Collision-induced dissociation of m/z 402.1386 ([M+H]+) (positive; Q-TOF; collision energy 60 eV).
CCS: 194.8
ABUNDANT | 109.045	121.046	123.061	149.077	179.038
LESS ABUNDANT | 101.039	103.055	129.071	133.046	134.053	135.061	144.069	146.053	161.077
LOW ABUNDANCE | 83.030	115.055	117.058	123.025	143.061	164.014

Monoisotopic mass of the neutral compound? 401.1306
Formula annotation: C21H21ClFN3O2
Q: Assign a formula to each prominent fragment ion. 179.038 C9H8ClN2+; 149.077 C10H10F+; 123.061 C8H8F+; 121.046 C8H6F+; 109.045 C7H6F+
Key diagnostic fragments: 109.045 = fluorobenzyl
Give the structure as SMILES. Cn1c(CNC(=O)C2(c3ccc(F)cc3)CCOCC2)nc2cc(Cl)ccc21
